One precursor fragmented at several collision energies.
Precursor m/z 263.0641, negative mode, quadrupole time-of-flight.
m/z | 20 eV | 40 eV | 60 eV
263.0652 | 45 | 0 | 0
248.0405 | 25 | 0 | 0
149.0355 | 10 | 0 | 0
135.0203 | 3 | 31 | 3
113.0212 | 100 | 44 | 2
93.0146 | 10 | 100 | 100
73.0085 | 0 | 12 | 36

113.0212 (C6H3F2-) rules the low-energy spectrum, and 93.0146 (C6H2F-) rules the high-energy one.
- Precursor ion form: [M-H]-
- Top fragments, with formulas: 248.0405 C12H6F2N2O2-, 149.0355 C7H5N2O2-, 135.0203 C6H3N2O2-, 113.0212 C6H3F2-, 93.0146 C6H2F-, 73.0085 C6H-
- Best-fit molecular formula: C13H10F2N2O2
- Connectivity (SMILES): COc1ccc(NC(=O)c2ccc(F)cc2F)cn1
